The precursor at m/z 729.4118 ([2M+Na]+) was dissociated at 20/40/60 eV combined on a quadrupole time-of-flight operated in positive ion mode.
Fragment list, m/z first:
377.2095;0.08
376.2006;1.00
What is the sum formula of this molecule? C21H27N3O2. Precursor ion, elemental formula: C42H54N6NaO4+.
